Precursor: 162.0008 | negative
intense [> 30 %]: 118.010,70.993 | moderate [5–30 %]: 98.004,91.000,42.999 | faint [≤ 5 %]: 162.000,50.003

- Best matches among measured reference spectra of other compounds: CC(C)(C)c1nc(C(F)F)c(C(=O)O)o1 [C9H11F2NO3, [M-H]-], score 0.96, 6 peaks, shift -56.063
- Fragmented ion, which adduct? [M-H]-
- Empirical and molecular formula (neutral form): C5H3F2NO3
- Structure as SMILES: O=C(O)c1ocnc1C(F)F
- Instrument: Orbitrap ID-X
- Energy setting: stepped or merged NCE 15/20/60
